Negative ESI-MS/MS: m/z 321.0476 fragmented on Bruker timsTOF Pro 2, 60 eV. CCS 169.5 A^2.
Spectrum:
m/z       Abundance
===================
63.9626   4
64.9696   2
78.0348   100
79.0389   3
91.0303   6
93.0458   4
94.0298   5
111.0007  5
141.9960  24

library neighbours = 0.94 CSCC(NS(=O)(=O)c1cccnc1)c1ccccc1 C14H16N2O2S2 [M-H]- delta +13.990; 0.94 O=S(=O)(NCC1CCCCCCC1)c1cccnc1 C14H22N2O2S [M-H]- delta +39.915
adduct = [M-H]-
formula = C15H15ClN2O2S
groups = sulfonamide, benzene ring, pyridine, aryl chloride
smiles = O=S(=O)(NC(c1ccc(Cl)cc1)C1CC1)c1cccnc1
name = N-[(4-chlorophenyl)(cyclopropyl)methyl]pyridine-3-sulfonamide
